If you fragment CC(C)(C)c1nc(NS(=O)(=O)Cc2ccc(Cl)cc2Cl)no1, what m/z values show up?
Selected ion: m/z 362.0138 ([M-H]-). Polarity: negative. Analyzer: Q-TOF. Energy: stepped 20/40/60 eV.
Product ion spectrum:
103.968 (Intensität 2) | 125.071 (Intensität 3) (C6H9N2O-) | 139.075 (Intensität 5) | 158.978 (Intensität 100) (C7H5Cl2-) | 222.939 (Intensität 34) (C7H5Cl2O2S-) |
262.946 (Intensität 13) | 362.014 (Intensität 94) (C13H14Cl2N3O3S-)
CCS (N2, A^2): 182.1
